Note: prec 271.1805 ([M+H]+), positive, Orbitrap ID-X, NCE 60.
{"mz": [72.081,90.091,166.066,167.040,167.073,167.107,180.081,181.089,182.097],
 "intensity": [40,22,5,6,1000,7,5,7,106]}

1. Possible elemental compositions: C17H22N2O (0.0 ppm), C9H24ClFN6 (-1.0 ppm), C7H20F2N8O (+1.5 ppm), C14H23FN2O2 (-4.2 ppm); 5 CHNOPSFCl formulas within 5 ppm
2. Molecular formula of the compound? C17H22N2O
3. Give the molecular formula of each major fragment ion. 182.097 C13H12N+, 167.073 C12H9N+, 72.081 C4H10N+
4. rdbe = 8
5. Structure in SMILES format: CN(C)CCOC(C)(c1ccccc1)c1ccccn1
6. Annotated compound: UNII-WC177DTO9Q
